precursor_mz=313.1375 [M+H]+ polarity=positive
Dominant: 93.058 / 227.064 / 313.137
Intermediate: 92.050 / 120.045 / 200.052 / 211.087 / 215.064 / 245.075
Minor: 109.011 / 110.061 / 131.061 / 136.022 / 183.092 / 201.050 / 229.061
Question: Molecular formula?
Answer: C18H20N2OS
Question: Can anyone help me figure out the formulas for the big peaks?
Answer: 227.064 C13H11N2S+; 120.045 C7H6NO+; 93.058 C6H7N+
Question: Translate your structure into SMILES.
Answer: Cc1ccc(C(=O)Nc2ccccc2SC2CCCC2)cn1
Question: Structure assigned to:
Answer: N-[2-(cyclopentylsulfanyl)phenyl]-6-methylpyridine-3-carboxamide
Question: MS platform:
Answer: Bruker timsTOF Pro 2
Question: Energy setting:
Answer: stepped 20/40/60 eV
Question: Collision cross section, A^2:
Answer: 180.9
